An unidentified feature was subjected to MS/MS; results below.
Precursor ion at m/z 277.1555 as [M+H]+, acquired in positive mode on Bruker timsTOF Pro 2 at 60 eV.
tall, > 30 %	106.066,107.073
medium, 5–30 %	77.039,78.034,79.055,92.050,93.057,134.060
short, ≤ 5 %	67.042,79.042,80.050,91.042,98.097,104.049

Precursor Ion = C15H21N2O3+
Fragments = 134.060 C8H8NO+; 107.073 C7H9N+; 106.066 C7H8N+; 79.055 C6H7+; 77.039 C6H5+
Formula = C15H20N2O3
Rdbe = 7
Groups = carboxylic acid, amide, pyridine, piperidine
Smiles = Cc1ccncc1CC(=O)N1CCC(C)(C(=O)O)CC1
